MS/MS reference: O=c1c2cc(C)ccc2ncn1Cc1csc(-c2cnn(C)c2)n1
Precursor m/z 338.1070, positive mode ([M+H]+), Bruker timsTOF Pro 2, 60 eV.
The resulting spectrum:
strong (>30%): 108.056 70.995
medium (5-30%): 178.043 [C8H8N3S+] 162.012 [C7H4N3S+]
weak (<5%): 107.061 134.071 117.045 [C7H5N2+]
